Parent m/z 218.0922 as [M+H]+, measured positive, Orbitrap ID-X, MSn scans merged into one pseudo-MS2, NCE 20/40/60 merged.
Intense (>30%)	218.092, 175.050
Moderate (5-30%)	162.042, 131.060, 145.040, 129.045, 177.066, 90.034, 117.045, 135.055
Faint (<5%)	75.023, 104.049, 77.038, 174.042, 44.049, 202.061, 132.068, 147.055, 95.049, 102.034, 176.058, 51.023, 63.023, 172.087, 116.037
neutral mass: 217.0851
precursor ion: C11H12N3O2+
formula: C11H11N3O2
smiles: CN(C)c1ncnc2cc(C(=O)O)ccc12
